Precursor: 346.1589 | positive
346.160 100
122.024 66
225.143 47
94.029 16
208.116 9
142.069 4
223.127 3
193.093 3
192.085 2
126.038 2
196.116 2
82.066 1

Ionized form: [M+H]+. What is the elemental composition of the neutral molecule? C18H23N3O2S. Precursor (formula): C18H24N3O2S+. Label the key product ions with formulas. 225.143 C12H21N2S+; 122.024 C6H4NO2+; 94.029 C5H4NO+. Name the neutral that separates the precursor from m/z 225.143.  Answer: C6H3NO2. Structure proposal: CC(C)(C)c1csc(C2CCN(C(=O)c3cccnc3O)CC2)n1. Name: 3-[4-(4-tert-butyl-1,3-thiazol-2-yl)piperidine-1-carbonyl]pyridin-2-ol. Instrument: Bruker timsTOF Pro 2. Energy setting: 20/40/60 eV combined. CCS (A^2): 175.7.
